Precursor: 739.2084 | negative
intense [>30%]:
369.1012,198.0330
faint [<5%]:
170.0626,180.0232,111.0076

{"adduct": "[2M-H]-", "formula": "C20H19ClN2O3", "rdbe": "12", "smiles": "c1[nH]c2cccc(C)c2c1CC(=O)N(CC(=O)O)Cc1ccc(Cl)cc1", "name": "2-{N-[(4-chlorophenyl)methyl]-2-(4-methyl-1H-indol-3-yl)acetamido}acetic acid", "instrument": "Bruker timsTOF Pro 2", "collision_energy": "20/40/60 eV combined", "ccs": "264.6"}
